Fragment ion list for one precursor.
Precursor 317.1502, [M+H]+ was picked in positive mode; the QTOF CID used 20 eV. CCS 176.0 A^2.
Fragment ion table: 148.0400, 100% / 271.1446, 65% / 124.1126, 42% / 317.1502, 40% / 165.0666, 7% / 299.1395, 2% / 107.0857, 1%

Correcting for [M+H]+, the parent compound comes out at 317.1502 - 1.0073 = 316.1429 Da.
Formula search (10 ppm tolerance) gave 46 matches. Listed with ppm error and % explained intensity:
C10H20N8O2S -0.2 ppm, 100%
C17H20N2O4 +1.9 ppm, 100%
C11H21N6O3P +5.2 ppm, 100%
Fragment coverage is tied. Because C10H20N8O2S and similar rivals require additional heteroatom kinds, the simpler C17H20N2O4 is chosen (+1.9 ppm; RDBE 9).
Main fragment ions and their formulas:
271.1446 C16H19N2O2+, loss of formic acid (or H2O + CO) (CH2O2)
165.0666 C8H9N2O2+, loss of C9H12O2
148.0400 C8H6NO2+, loss of C9H15NO2
124.1126 C8H14N+, loss of C9H7NO4
Substructure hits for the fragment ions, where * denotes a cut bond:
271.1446 *C1CC2CCCCC2N1C(=O)c1ccc(C(N)=O)cc1
165.0666 *N(*)C(=O)c1ccc(C(N)=O)cc1
148.0400 *C(=O)c1ccc(C(N)=O)cc1
124.1126 *C1CC2CCCCC2N1*
Verdict: NC(=O)c1ccc(C(=O)N2C(C(=O)O)CC3CCCCC32)cc1 (formula C17H20N2O4).
